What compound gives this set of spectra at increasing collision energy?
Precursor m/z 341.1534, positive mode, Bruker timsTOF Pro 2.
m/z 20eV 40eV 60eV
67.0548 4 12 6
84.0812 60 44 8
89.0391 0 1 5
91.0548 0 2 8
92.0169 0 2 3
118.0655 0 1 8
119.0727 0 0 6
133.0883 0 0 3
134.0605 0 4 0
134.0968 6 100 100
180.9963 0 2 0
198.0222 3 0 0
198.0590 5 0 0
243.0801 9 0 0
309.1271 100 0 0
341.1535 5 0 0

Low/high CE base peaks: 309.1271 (C15H21N2O3S+) / 134.0968 (C9H12N+).
Adduct	[M+H]+
Formula	C16H24N2O4S
Smiles	COCC1CCC1NC(=O)Cc1ccc(S(=O)(=O)N(C)C)cc1
Name	2-[4-(dimethylsulfamoyl)phenyl]-N-[(1R,2S)-2-(methoxymethyl)cyclobutyl]acetamide
